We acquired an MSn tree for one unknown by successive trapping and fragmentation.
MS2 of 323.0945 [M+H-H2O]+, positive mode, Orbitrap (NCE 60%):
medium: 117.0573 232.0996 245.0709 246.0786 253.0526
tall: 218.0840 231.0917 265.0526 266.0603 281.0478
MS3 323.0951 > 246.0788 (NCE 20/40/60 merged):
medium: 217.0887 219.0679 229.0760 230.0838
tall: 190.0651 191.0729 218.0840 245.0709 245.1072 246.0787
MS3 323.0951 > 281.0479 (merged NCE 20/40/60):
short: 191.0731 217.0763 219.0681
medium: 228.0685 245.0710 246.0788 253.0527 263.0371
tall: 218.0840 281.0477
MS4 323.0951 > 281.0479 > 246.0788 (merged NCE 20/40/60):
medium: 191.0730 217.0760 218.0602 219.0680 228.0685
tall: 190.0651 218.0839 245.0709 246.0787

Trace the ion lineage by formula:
C19H16ClN2O+ -(C3H6Cl)-> C16H10N2O+
C19H16ClN2O+ -(C3H6)-> C16H10ClN2O+ -(Cl)-> C16H10N2O+
Assigned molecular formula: C19H17ClN2O2. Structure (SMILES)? CCCN1C(=O)C(O)(c2c[nH]c3ccccc23)c2cc(Cl)ccc21. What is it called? 5-chloro-1-propyl-3-hydroxy-1,3-dihydro-3,3'-(1'H,2H)-bisindol-2-one.
